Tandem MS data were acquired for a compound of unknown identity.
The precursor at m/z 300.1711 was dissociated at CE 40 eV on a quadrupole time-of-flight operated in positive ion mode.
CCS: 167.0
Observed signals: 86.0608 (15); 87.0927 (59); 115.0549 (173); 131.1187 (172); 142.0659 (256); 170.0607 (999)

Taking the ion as [M+H]+, the neutral mass is 300.1711 - 1.0073 = 299.1638 Da.
At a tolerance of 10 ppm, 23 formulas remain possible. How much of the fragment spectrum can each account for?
C8H23FN7O2P +1.1 ppm, 37%
C17H21N3O2 +1.5 ppm, 96%
C9H25N5O4S +3.7 ppm, 71%
C10H18FN9O +6.6 ppm, 81%
C10H26FN5S2 +8.2 ppm, 60%
C17H21N3O2 (+1.5 ppm, RDBE 9) gives the best fit to the product ions.
Explained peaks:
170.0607 C11H8NO+, loss of C6H14N2O
142.0659 C10H8N+, loss of C7H14N2O2
131.1187 C6H15N2O+, loss of C11H7NO
87.0927 C4H11N2+, loss of C13H11NO2
Annotation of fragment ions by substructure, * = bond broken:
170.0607 *C(=O)c1c[nH]cc1-c1ccccc1
142.0659 *c1c[nH]cc1-c1ccccc1
131.1187 *N1CC(O)C(N(C)C)C1
Identification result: (3S,4S)-4-(dimethylamino)-1-(4-phenyl-1H-pyrrole-3-carbonyl)pyrrolidin-3-ol (C17H21N3O2) with SMILES CN(C)C1CN(C(=O)c2c[nH]cc2-c2ccccc2)CC1O.
